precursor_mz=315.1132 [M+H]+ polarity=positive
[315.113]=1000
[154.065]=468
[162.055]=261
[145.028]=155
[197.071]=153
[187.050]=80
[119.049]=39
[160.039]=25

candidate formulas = C20H14N2O2 (+1.3 ppm), C15H17F3N2S (-1.7 ppm), C12H15F5N2O2 (+1.8 ppm), C10H23N2O5PS (-1.9 ppm); 29 CHNOPSFCl formulas within 5 ppm
formula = C20H14N2O2
fragments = 197.071 C12H9N2O+, 187.050 C10H7N2O2+, 162.055 C9H8NO2+, 154.065 C11H8N+, 145.028 C9H5O2+, 119.049 C8H7O+
smiles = c12ccccc1c(C=NNC(=O)c1cc3ccccc3o1)ccc2
instrument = Orbitrap ID-X
collision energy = 20% (normalized)
